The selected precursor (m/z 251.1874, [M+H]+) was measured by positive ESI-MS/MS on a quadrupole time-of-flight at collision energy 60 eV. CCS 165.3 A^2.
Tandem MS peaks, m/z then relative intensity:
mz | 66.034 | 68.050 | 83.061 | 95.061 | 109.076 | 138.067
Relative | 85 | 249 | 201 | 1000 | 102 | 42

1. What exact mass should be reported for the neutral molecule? 250.1794
2. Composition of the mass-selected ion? C13H23N4O+
3. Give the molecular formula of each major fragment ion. 109.076 C6H9N2+, 95.061 C5H7N2+, 83.061 C4H7N2+, 68.050 C4H6N+, 66.034 C4H4N+
4. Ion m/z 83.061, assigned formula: C4H7N2+
5. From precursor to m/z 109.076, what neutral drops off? C7H14N2O
6. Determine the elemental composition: C13H22N4O
7. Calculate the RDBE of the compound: 5
8. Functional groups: urea, pyrazole
9. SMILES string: O=C(NCc1cn(CCCC)nc1C)NC1CC1
